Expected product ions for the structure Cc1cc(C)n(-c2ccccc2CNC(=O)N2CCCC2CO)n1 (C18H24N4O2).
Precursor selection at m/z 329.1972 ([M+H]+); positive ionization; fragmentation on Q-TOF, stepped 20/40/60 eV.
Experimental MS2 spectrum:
- 185.1081:100
- 228.1140:83
- 102.0917:38
- 329.1976:12
- 170.0845:12
- 144.0811:11
- 143.0736:9
- 169.0781:7
- 168.0807:6
- 117.0653:6
- 167.0734:6
- 84.0809:4
- 115.0547:4
- 129.0594:3
- 128.0608:3
- 141.0706:3
- 130.0654:3
- 158.0971:3
- 127.0549:2
- 184.0996:2
Ion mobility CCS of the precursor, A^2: 178.2
